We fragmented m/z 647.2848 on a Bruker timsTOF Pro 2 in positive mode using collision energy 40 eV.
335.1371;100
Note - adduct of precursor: [2M+Na]+. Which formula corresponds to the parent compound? C18H20N2O3.
